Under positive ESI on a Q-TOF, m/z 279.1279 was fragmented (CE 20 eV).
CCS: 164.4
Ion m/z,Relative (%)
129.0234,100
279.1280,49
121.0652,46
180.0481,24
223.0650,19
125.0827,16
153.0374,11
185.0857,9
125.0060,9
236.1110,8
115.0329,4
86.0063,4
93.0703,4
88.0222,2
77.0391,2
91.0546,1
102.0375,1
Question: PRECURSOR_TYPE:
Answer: [M+H]+
Question: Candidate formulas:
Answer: C13H24ClO2P (+1.4 ppm), C13H18N4OS (+1.8 ppm), C12H20ClFN2O2 (+3.2 ppm), C8H13F3N8 (-3.2 ppm), C11H20FN2O3P (+3.8 ppm); 21 CHNOPSFCl formulas within 10 ppm
Question: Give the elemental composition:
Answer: C13H18N4OS
Question: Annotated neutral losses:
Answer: C4H8 (butene) to 223.0650
Question: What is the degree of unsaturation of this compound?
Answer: 7
Question: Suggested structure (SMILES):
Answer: CC(C)Cn1nnnc1SCCOc1ccccc1
